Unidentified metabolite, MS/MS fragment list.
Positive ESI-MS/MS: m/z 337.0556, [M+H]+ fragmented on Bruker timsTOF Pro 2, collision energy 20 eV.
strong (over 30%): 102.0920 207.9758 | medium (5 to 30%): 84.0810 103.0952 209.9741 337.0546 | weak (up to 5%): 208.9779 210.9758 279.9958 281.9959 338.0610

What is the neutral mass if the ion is [M+H]+? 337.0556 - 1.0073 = 336.0483 Da.
Allowing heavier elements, C15H17BrN2O2 fits at +2.9 ppm (RDBE 8).
Interpreting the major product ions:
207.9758 C9H7BrN+, loss of C6H11NO2
102.0920 C5H12NO+, loss of C10H6BrNO
84.0810 C5H10N+, loss of C10H8BrNO2
Structural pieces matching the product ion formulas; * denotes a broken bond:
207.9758 *Cc1c[nH]c2cccc(Br)c12
102.0920 *N(CCO)C1CC1
84.0810 *CCN(*)C1CC1
Identified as O=C(Cc1c[nH]c2cccc(Br)c12)N(CCO)C1CC1 (molecular formula C15H17BrN2O2).
